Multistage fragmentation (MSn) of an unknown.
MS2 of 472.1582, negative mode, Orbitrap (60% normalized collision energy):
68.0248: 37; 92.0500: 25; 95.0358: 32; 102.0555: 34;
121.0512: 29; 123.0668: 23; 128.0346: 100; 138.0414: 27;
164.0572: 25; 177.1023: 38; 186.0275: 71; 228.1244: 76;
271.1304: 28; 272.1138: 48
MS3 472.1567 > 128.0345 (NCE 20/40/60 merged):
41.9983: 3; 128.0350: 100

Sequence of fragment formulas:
C20H22N7O7- -(C15H16N6O4)-> C5H6NO3-
ADDUCT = [M-H]-
FORMULA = C20H23N7O7
SMILES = Nc1nc(=O)c2c([nH]1)NCC(CNc1ccc(C(=O)NC(CCC(=O)O)C(=O)O)cc1)N2C=O
NAME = Calcium levofolinate
MAIN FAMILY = Hominidae
